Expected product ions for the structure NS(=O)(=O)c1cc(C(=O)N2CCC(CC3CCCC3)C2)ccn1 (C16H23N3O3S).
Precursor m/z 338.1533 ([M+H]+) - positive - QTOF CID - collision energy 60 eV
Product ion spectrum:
strong (>30%): 78.034 [C5H4N+] 81.070 [C6H9+] 95.061 95.086 [C7H11+] 106.029 [C6H4NO+]
medium (5-30%): 67.055 [C5H7+] 79.055 [C6H7+] 93.045 [C5H5N2+] 93.071 [C7H9+] 94.053 [C5H6N2+] 100.077 [C5H10NO+] 123.056
